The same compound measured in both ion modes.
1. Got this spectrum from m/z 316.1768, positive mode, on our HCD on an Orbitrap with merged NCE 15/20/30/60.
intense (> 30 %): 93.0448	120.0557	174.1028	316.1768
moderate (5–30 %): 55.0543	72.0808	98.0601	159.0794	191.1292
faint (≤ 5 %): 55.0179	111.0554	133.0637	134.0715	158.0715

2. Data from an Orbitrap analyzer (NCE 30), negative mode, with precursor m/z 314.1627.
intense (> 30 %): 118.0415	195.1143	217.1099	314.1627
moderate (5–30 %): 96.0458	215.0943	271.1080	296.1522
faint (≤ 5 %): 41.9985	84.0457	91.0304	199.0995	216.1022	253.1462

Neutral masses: 315.1695 from 316.1768 as [M+H]+; 315.1700 from 314.1627 as [M-H]-.
formula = C16H21N5O2
fragments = from the [M-H]- precursor, 296.1522 C16H18N5O-; 271.1080 C13H13N5O2-; 217.1099 C11H13N4O-; 195.1143 C10H15N2O2-; 118.0415 C6H4N3-
smiles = CC(C)C(NC(=O)C1CCCC(=O)N1)c1nnc2ccccn12
